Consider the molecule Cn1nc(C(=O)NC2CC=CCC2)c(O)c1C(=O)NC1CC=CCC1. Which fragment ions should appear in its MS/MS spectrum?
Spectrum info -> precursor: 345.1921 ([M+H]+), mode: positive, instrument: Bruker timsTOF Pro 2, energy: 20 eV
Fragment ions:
81.070|10%; 151.014|2%; 168.041|5%; 185.067|6%; 247.120|10%; 248.103|93%; 265.130|37%; 266.121|11%; 345.193|100%
Collision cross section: 189.1
